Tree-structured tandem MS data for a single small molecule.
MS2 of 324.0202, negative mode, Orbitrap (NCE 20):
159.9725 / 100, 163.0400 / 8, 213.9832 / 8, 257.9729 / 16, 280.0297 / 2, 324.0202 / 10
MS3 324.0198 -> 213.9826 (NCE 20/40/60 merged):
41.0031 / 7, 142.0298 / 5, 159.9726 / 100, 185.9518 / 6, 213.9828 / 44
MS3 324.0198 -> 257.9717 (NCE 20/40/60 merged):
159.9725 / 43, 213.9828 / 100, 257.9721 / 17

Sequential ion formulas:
C15H12Cl2NO3- -(C6H6O2)-> C9H6Cl2NO-
C15H12Cl2NO3- -(C5H6)-> C10H6Cl2NO3-
What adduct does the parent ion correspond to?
[M-H]-
What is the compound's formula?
C15H13Cl2NO3
Structure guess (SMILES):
O=C(O)C1C2C=CC(C2)C1C(=O)Nc1ccc(Cl)c(Cl)c1
